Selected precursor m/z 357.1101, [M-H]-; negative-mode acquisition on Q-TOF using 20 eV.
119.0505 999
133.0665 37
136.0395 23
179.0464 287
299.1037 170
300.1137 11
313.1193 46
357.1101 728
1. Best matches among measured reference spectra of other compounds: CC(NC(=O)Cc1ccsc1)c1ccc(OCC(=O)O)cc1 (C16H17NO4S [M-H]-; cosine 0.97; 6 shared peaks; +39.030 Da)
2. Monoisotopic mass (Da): 358.1165
3. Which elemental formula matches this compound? C18H18N2O6
4. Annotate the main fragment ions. 313.1193 C17H17N2O4-; 299.1037 C16H15N2O4-; 179.0464 C8H7N2O3-; 133.0665 C9H9O-; 119.0505 C8H7O-
5. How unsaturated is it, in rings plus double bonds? 11
6. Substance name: 2-{4-[1-({2H,3H-[1,4]dioxino[2,3-b]pyridin-6-yl}formamido)ethyl]phenoxy}acetic acid
7. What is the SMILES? CC(NC(=O)c1ccc2c(n1)OCCO2)c1ccc(OCC(=O)O)cc1
